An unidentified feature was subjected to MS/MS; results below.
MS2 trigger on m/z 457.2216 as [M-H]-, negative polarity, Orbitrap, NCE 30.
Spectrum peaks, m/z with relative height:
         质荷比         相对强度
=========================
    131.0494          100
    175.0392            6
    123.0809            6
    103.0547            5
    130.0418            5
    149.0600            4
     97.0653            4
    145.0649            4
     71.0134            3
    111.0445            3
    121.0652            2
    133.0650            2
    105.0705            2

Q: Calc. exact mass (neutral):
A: 458.2305
Q: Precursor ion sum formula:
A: C26H33O7-
Q: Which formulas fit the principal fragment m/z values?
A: 175.0392 C10H7O3-; 149.0600 C9H9O2-; 145.0649 C10H9O-; 131.0494 C9H7O-; 130.0418 C9H6O-; 123.0809 C8H11O-; 103.0547 C8H7-; 97.0653 C6H9O-
Q: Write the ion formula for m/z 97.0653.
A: C6H9O-
Q: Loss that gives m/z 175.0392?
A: C16H26O4
Q: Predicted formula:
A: C26H34O7
Q: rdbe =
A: 10
Q: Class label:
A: Fatty Acyls / Fatty acids and conjugates
Q: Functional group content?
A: carboxylic acid, ester, methoxy, epoxide, prenyl
Q: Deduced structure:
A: COC1C(OC(=O)C=CC=CC=CC=CC(=O)O)CCC2(CO2)C1C1(C)OC1CC=C(C)C
Q: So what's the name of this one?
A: fumagillin
Q: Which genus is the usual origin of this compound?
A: Aspergillus
